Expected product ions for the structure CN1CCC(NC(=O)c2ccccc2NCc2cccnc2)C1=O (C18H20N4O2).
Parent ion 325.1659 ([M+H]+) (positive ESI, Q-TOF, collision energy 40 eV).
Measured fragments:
above 30% of base peak at m/z 211.087 [C13H11N2O+].
5-30% at m/z 92.049 [C6H6N+] / 132.045 [C8H6NO+] / 166.066 [C12H8N+] / 182.084 [C12H10N2+] / 183.092 [C12H11N2+] / 184.076.
below 5% at m/z 106.029 / 209.071 [C13H9N2O+] / 210.078 [C13H10N2O+].
Ion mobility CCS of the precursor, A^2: 172.4
